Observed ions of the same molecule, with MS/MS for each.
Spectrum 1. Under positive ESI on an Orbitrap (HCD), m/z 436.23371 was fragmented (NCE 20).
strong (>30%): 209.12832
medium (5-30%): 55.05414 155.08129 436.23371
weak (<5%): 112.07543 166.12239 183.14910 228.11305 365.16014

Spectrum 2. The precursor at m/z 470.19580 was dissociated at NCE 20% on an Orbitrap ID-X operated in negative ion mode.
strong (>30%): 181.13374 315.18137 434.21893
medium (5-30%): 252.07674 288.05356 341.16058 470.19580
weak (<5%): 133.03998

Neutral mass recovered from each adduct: 435.2264 from 436.23371 as [M+H]+; 435.2264 from 470.19580 as [M+Cl]-.
formula	C24H29N5O3
fragments	from the [M+H]+ precursor, 209.12832 C11H17N2O2+; 183.14910 C10H19N2O+; 155.08129 C7H11N2O2+; 55.05414 C4H7+
smiles	O=C(Nc1ccccc1)Nc1ccc(NC(=O)N2CCCC(C(=O)NCC3CC3)C2)cc1
name	N3-(CYCLOPROPYLMETHYL)-N1-{4-[(PHENYLCARBAMOYL)AMINO]PHENYL}PIPERIDINE-1,3-DICARBOXAMIDE
